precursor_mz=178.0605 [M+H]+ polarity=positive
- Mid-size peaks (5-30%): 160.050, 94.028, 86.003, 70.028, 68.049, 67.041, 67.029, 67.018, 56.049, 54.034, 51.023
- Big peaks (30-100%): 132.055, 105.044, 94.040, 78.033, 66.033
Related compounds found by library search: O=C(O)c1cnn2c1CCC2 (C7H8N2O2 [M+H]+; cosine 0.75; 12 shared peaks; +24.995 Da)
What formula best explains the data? C8H7N3O2
Enter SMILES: Cc1c(C(=O)O)cnc2ccnn12
Which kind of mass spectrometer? Orbitrap ID-X
Energy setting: 60% (normalized)
